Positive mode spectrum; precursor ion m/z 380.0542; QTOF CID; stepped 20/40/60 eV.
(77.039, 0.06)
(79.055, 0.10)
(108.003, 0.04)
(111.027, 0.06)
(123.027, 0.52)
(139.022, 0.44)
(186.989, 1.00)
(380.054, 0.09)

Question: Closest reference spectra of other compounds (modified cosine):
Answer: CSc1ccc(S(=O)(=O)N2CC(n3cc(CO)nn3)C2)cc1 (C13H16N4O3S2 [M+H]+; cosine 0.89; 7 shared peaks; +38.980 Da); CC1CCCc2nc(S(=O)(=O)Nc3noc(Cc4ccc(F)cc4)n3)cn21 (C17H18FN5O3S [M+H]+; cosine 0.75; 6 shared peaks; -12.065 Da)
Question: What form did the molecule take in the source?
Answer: [M+H]+
Question: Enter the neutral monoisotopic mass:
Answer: 379.0461
Question: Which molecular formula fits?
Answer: C16H14FN3O3S2
Question: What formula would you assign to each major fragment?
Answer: 123.027 C7H7S+; 111.027 C6H7S+
Question: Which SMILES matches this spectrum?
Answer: CSc1ccc(S(=O)(=O)NCc2noc(-c3cccc(F)c3)n2)cc1
